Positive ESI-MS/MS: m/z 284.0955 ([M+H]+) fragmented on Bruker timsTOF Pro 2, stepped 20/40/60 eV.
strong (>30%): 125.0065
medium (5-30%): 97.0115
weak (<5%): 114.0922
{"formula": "C13H17NO4S", "fragments": "125.0065 C6H5OS+; 114.0922 C6H12NO+; 97.0115 C5H5S+", "smiles": "Cc1ccc(C(=O)N(CC(=O)O)C2CCOCC2)s1"}
